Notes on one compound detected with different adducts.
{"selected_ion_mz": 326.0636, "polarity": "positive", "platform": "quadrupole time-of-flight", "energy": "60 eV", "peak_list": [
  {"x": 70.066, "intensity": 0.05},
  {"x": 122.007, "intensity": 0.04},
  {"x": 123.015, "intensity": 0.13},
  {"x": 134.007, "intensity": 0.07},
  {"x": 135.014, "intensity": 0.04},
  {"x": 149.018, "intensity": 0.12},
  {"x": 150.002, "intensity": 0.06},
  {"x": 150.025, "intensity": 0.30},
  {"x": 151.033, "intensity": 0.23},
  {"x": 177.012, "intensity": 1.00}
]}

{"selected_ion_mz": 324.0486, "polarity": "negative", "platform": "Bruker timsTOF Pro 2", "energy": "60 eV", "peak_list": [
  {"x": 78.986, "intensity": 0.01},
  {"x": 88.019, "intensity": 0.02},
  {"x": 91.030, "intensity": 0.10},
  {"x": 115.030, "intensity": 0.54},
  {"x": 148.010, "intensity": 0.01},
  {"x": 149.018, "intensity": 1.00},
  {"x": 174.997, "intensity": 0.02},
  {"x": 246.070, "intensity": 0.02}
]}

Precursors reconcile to 325.0563 from 326.0636 as [M+H]+, 325.0559 from 324.0486 as [M-H]-.
Which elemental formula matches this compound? C13H15N3O3S2. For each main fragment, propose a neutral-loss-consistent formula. from the [M-H]- precursor, 149.018 C7H5N2S-; 91.030 C5H3N2-. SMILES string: c1(NC(=O)C2CCCN2S(C)(=O)=O)ccc2ncsc2c1.
